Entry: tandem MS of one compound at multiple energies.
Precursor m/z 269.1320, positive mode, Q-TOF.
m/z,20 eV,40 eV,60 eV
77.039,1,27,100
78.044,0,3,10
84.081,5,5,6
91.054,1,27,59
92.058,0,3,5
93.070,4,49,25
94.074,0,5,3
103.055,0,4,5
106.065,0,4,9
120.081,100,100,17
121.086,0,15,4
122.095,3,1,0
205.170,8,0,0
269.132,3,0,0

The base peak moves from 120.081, C8H10N+, at the lowest energy to 77.039, C6H5+, at the highest.
{"adduct": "[M+H]+", "fragments": "120.081 C8H10N+, 93.070 C7H9+, 91.054 C7H7+, 77.039 C6H5+", "formula": "C13H20N2O2S", "smiles": "Cc1ccc(NS(=O)(=O)N2CCCCC2)cc1C"}
